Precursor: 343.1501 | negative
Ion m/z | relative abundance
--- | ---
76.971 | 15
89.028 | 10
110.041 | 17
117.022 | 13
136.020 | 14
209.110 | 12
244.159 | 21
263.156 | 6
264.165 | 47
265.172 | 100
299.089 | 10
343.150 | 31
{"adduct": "[M-H]-", "neutral_mass": "344.1570", "formula": "C16H25FN2O3S", "precursor_ion": "C16H24FN2O3S-", "fragments": "265.172 C15H22FN2O-; 264.165 C15H21FN2O-; 110.041 C6H5FN-", "smiles": "N(CC(C)C)(CC(C)C)C(=O)c1ccc(F)c(NS(C)(=O)=O)c1", "name": "4-fluoro-3-methanesulfonamido-N,N-bis(2-methylpropyl)benzamide", "instrument": "Bruker timsTOF Pro 2", "collision_energy": "40 eV", "ccs": "182.7"}
